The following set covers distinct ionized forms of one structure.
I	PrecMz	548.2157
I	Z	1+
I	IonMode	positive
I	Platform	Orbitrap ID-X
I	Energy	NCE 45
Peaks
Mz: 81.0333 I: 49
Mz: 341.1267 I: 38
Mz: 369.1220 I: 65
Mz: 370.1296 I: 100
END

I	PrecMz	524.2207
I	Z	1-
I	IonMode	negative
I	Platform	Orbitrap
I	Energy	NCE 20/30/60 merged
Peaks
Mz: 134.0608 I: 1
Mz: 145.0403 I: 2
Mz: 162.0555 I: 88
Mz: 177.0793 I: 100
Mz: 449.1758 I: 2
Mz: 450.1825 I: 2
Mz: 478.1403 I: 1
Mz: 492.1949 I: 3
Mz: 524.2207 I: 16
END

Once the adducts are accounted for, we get 525.2265 from 548.2157 as [M+Na]+; 525.2280 from 524.2207 as [M-H]-.
Write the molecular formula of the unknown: C31H31N3O5
Which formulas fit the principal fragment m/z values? from the [M-H]- precursor, 177.0793 C10H11NO2-
Top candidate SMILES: c1(C2Nc3ccccc3C(=O)N2Cc2ccco2)ccc(OC)c(COc2c(C)cc(NC(C)=O)cc2C)c1
